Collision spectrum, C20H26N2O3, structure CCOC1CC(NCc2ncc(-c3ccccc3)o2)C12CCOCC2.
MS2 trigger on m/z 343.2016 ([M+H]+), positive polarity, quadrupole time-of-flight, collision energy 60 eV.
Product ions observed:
No.,peak_mz,I(rel),ion
1,77.0394,24,C6H5+
2,79.0547,3,C6H7+
3,91.0550,15,C7H7+
4,93.0706,5,C7H9+
5,103.0549,100,C8H7+
6,105.0342,18,
7,118.0659,3,C8H8N+
8,146.0610,5,C9H8NO+
Ion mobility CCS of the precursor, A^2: 189.4
